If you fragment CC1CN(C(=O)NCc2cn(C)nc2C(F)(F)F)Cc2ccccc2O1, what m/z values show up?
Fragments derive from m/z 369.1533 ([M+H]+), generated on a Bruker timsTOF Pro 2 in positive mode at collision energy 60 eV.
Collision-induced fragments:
77.040:12 79.055:8 91.055:5 107.050:38 110.022:2 119.086:7 120.057:5 134.022:3[C5H3F3N+] 140.062:5 145.058:8 147.082:2 163.049:100[C6H6F3N2+]
